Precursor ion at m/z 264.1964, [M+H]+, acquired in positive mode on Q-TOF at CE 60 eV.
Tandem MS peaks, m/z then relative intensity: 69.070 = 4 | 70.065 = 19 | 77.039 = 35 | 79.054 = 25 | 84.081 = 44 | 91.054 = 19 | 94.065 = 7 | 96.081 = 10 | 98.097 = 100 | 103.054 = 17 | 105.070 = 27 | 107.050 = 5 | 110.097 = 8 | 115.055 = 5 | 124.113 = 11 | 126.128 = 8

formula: C16H25NO2
smiles: c1c(C)cc(C)cc1OCC(O)CN1CCCCC1
